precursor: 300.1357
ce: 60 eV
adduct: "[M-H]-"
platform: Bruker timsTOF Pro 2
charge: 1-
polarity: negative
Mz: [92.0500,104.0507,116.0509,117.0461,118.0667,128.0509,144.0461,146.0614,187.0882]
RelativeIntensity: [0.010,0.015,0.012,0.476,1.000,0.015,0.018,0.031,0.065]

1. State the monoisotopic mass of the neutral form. 301.1426
2. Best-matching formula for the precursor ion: C16H18N3O3-
3. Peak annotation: 187.0882 C11H11N2O-; 146.0614 C9H8NO-; 118.0667 C8H8N-
4. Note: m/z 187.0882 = C11H11N2O-
5. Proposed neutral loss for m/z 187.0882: C5H7NO2
6. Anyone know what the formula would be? C16H19N3O3
7. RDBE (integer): 9
8. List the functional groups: amide, benzene ring
9. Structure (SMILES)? CC(=O)NCCC(=O)Nc1ccc(-c2nc(C)c(C)o2)cc1
